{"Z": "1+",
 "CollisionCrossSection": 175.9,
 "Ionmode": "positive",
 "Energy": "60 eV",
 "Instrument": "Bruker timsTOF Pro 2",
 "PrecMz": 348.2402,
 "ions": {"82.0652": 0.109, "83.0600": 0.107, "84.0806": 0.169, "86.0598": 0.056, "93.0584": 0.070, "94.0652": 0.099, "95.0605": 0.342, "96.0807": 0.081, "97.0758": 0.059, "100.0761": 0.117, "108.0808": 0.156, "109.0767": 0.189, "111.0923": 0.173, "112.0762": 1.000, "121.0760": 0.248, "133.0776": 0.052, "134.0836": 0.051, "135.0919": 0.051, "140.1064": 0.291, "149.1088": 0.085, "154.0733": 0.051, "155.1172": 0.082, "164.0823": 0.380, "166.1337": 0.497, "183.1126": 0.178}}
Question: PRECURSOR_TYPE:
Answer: [M+H]+
Question: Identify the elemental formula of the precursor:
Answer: C18H30N5O2+
Question: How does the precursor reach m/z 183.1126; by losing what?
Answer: C9H15N3
Question: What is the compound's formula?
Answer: C18H29N5O2
Question: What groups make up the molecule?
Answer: tertiary amine, urea, piperidine, morpholine, imidazole
Question: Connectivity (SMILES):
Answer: Cn1cncc1C1CCN(C(=O)NCC2(N3CCOCC3)CC2)CC1
